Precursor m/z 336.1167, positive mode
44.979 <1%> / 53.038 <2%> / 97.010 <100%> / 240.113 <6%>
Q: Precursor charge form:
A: [M+H]+
Q: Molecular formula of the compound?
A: C19H17N3OS
Q: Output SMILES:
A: Cc1nc(-c2ccccc2)nc2c1CCC(=O)N2Cc1cccs1
Q: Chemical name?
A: 4-METHYL-2-PHENYL-8-[(THIOPHEN-2-YL)METHYL]-5H,6H,7H,8H-PYRIDO[2,3-D]PYRIMIDIN-7-ONE
Q: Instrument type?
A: Orbitrap ID-X
Q: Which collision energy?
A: NCE 60%
